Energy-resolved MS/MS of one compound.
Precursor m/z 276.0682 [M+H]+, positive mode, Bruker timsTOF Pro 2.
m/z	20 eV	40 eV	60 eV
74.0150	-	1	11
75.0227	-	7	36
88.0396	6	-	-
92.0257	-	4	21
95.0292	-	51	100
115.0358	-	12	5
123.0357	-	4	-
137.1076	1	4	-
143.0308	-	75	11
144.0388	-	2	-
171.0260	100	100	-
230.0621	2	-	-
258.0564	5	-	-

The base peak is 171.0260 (C8H5F2O2+) when the collision energy is low and 95.0292 (C6H4F+) when it is high.
What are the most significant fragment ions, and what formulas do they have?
171.0260 C8H5F2O2+, 143.0308 C7H5F2O+, 115.0358 C6H5F2+, 95.0292 C6H4F+, 92.0257 C6H4O+, 75.0227 C6H3+, 74.0150 C6H2+
Elemental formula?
C11H11F2NO5
In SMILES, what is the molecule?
O=C(NC(CO)C(=O)O)c1cccc(OC(F)F)c1
